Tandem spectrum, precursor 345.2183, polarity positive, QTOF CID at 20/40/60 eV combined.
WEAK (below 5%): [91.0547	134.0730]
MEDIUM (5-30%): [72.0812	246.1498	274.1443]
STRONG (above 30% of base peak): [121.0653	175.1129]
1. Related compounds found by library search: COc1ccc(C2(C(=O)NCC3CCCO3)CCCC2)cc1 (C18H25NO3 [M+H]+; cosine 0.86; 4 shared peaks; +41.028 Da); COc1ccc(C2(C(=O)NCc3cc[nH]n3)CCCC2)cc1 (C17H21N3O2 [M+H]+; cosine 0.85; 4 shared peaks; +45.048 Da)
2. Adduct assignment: [M+H]+
3. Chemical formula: C20H28N2O3
4. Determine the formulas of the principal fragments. 274.1443 C16H20NO3+; 175.1129 C12H15O+; 121.0653 C8H9O+
5. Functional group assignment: amide, methoxy, benzene ring, pyrrolidine
6. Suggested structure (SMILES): COc1ccc(C2(C(=O)NC(C)C(=O)N3CCCC3)CCCC2)cc1
